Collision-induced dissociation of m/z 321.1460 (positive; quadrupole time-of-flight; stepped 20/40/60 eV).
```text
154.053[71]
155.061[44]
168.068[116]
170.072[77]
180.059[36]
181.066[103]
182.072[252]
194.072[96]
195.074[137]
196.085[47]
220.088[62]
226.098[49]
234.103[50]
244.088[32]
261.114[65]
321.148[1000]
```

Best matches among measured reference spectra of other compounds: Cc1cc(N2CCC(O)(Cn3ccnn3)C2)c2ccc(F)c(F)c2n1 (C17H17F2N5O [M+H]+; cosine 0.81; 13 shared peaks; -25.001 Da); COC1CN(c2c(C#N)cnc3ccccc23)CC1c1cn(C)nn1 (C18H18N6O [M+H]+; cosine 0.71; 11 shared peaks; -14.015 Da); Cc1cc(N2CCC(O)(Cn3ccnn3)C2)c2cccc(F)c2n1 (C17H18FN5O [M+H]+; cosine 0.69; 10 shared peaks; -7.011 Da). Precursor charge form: [M+H]+. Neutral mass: 320.1386. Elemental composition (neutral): C17H16N6O. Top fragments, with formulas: 194.072 C12H8N3+, 182.072 C11H8N3+, 170.072 C10H8N3+, 168.068 C11H8N2+, 154.053 C10H6N2+. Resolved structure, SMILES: COC1CN(c2c(C#N)cnc3ccccc23)CC1c1c[nH]nn1.
